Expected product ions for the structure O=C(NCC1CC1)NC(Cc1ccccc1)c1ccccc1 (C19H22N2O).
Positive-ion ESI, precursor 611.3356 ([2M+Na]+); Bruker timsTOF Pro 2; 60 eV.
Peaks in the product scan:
s [>30%]: m/z 317.163 [C19H22N2NaO+]
m [5-30%]: m/z 138.011 161.099 246.089 [C15H13NNaO+]
w [<5%]: m/z 211.086
Collision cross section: 254.3
